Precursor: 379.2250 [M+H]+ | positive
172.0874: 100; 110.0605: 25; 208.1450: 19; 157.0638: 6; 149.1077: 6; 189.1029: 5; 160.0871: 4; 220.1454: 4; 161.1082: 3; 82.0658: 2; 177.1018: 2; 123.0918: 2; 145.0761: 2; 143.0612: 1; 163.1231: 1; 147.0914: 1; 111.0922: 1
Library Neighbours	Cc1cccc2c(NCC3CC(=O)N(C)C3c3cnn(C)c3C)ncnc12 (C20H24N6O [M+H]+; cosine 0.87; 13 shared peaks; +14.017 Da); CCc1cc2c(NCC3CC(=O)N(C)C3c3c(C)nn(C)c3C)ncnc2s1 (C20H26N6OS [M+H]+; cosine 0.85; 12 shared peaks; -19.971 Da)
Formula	C21H26N6O
Fragments	220.1454 C12H18N3O+, 208.1450 C11H18N3O+, 189.1029 C11H13N2O+, 172.0874 C10H10N3+, 161.1082 C10H13N2+, 160.0871 C9H10N3+, 149.1077 C9H13N2+, 110.0605 C6H8NO+
Smiles	Cc1nn(C)c(C)c1C1C(CNc2ncnc3c(C)cccc23)CC(=O)N1C
Instrument	Bruker timsTOF Pro 2
Collision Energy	40 eV
Ccs	192.6
